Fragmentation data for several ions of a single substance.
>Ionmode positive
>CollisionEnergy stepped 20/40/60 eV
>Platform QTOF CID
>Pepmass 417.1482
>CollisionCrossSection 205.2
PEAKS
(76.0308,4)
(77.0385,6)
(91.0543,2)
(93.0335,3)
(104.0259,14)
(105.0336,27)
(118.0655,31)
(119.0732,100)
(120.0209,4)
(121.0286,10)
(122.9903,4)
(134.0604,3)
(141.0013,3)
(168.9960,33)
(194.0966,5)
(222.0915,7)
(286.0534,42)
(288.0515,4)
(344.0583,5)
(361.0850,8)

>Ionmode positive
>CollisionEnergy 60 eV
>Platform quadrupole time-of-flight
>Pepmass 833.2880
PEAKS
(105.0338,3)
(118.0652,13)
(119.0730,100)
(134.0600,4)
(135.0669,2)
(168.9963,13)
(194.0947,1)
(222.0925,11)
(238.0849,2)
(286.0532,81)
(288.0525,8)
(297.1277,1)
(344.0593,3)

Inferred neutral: 416.1409 from 417.1482 as [M+H]+, 416.1404 from 833.2880 as [2M+H]+
Formula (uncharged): C21H24N2O5S. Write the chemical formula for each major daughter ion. from the [M+H]+ precursor, 286.0534 C15H12NO3S+; 168.9960 C7H5O3S+; 119.0732 C8H9N+; 118.0655 C8H8N+; 105.0336 C7H5O+. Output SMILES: CC(C)(C)NC(=O)COC(=O)c1cccc(S(=O)(=O)N2CCc3ccccc32)c1.
